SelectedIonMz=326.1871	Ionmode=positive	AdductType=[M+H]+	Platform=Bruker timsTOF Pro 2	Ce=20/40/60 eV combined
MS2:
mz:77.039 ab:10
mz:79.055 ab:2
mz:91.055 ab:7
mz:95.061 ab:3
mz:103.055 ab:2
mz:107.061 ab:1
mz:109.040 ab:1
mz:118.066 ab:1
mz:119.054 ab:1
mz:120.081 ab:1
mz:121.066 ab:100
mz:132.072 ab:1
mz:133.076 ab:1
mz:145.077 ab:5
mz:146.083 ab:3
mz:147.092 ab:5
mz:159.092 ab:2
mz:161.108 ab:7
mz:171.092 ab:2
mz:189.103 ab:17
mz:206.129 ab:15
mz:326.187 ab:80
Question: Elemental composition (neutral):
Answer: C19H23N3O2
Question: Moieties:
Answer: amide; phenol; benzene ring; pyrazole
Question: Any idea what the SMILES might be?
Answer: C1(C(=O)NCc2ccc(O)c(C)c2)C2CCC1(c1ccnn1C)C2
